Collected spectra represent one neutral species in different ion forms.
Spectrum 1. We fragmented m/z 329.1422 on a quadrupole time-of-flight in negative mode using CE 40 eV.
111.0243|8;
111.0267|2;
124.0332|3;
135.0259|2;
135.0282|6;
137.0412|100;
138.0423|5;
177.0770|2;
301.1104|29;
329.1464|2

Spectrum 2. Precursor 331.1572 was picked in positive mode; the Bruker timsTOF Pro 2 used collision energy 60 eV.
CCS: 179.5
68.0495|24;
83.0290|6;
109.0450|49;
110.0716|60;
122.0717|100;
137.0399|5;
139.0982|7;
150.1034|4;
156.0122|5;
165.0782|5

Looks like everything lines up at 330.1495 from 329.1422 as [M-H]-; 330.1499 from 331.1572 as [M+H]+ neutral.
Provide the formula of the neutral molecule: C17H19FN4O2
Major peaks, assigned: from the [M+H]+ precursor, 139.0982 C6H11N4+, 122.0717 C6H8N3+, 110.0716 C5H8N3+, 109.0450 C7H6F+, 68.0495 C4H6N+
SMILES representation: Cn1c(CNC(=O)C2Cc3cccc(F)c3O2)nnc1C1CCC1
